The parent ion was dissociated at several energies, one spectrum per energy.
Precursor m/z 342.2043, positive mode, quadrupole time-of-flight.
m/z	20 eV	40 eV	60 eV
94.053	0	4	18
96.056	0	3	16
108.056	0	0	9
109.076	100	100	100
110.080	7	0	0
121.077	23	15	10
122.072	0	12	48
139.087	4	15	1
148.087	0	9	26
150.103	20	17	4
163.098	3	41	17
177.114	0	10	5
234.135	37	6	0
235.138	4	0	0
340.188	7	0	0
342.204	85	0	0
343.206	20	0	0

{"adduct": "[M+H]+", "fragments": "234.135 C11H16N5O+; 163.098 C8H11N4+; 150.103 C8H12N3+; 148.087 C8H10N3+; 139.087 C7H11N2O+; 122.072 C6H8N3+; 121.077 C7H9N2+; 109.076 C6H9N2+", "formula": "C17H23N7O", "smiles": "Cn1cnc2c1CCN(CC(=O)N1CCN(c3ncccn3)CC1)C2"}
